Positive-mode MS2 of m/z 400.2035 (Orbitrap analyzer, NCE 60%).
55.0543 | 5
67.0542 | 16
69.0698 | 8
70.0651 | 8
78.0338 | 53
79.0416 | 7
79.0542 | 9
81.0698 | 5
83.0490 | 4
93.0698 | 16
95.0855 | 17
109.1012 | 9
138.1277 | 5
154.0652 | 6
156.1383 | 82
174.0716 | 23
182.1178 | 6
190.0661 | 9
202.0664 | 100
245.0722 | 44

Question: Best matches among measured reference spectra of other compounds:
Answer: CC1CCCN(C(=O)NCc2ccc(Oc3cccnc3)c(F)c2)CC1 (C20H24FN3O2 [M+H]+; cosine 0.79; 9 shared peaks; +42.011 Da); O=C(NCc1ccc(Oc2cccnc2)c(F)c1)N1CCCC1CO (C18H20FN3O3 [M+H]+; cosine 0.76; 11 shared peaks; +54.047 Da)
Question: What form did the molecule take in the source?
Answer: [M+H]+
Question: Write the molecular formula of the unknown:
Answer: C22H26FN3O3
Question: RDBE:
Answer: 11
Question: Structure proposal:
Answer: O=C(NCc1ccc(Oc2cccnc2)c(F)c1)N1CCC(C2CCOCC2)C1
